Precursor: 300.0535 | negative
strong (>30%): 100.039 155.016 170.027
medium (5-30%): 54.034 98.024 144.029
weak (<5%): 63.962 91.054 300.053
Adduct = [M-H]-
Formula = C12H15NO6S
Class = Carboxylic acids and derivatives / Amino acids, peptides, and analogues
Smiles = Cc1ccc(S(=O)(=O)NC(CCC(=O)O)C(=O)O)cc1
Instrument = Orbitrap ID-X
Collision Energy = NCE 30
